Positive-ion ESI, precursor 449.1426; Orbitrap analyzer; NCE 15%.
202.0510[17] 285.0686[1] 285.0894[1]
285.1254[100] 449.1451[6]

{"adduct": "[M+H]+", "formula": "C21H19F3N4O4", "smiles": "O=C(c1ccc(N2C(=O)CCC2=O)cc1)N1CCC(Oc2nccc(C(F)(F)F)n2)CC1"}
